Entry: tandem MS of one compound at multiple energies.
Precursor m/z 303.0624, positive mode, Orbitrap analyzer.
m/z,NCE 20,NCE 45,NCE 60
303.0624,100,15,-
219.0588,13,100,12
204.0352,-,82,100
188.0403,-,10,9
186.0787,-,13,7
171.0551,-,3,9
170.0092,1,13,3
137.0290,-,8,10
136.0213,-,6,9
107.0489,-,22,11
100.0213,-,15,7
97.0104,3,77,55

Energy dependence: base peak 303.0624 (C15H15N2OS2+) at low CE -> 204.0352 (C10H8N2OS+) at high CE.
Identify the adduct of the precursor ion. [M+H]+
Determine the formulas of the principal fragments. 219.0588 C11H11N2OS+, 204.0352 C10H8N2OS+, 188.0403 C10H8N2S+, 107.0489 C7H7O+, 100.0213 C4H6NS+, 97.0104 C5H5S+
Suggest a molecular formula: C15H14N2OS2
Give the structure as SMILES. COc1ccccc1Nc1nc(Cc2ccsc2)cs1
